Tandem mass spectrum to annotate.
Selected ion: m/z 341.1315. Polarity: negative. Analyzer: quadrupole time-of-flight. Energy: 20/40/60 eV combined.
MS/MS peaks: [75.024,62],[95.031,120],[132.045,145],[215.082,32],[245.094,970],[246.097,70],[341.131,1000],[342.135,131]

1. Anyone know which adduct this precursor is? [M-H]-
2. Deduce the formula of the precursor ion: C19H18FN2O3-
3. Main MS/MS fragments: 245.094 C13H13N2O3-; 215.082 C12H11N2O2-; 132.045 C8H6NO-; 95.031 C6H4F-; 75.024 C6H3-
4. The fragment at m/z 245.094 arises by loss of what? C6H5F
5. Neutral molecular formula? C19H19FN2O3
6. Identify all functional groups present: amide, benzene ring, aryl fluoride
7. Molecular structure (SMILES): Cc1ccc(C(=O)NC2CCOC2)cc1NC(=O)c1ccccc1F
